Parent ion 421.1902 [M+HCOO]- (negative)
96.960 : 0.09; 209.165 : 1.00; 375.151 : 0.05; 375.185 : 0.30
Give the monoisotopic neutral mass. 376.1918. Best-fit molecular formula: C21H29ClN2O2. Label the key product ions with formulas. 375.185 C21H28ClN2O2-, 209.165 C12H21N2O-. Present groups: amide, benzene ring, piperidine, aryl chloride. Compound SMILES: O=C(NC1CCN(C(=O)CCc2ccccc2Cl)CC1)C1CCCCC1. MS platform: Bruker timsTOF Pro 2. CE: 40 eV. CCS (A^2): 217.8.
